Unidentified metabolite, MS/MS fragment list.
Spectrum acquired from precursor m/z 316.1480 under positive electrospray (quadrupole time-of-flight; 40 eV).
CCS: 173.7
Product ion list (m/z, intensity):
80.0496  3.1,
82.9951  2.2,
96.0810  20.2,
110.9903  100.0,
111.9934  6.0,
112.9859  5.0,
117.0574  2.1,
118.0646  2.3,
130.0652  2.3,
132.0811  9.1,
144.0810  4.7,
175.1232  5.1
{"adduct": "[M+H]+", "formula": "C17H21N3OS", "groups": "amide, tertiary amine, pyridine, pyrrolidine, thiophene", "smiles": "CN(CC1CCN(C)C1c1cccnc1)C(=O)c1ccsc1"}
